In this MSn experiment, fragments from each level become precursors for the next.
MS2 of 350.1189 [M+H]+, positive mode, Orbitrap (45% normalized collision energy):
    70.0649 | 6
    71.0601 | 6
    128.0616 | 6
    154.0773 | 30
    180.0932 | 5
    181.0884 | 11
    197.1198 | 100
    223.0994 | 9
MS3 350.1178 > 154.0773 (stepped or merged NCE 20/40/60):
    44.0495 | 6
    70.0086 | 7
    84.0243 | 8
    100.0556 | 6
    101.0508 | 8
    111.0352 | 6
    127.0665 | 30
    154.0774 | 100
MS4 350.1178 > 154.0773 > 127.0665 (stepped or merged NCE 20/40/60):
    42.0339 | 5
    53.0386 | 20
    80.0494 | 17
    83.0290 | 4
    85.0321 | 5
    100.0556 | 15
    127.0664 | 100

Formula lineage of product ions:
C16H18ClFN5O+ -(C9H9ClN2O)-> C7H9FN3+ -(CHN)-> C6H8FN2+
Formula:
C16H17ClFN5O
Molecular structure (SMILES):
Cc1ncnc(N2CCN(C(=O)Nc3ccccc3Cl)CC2)c1F
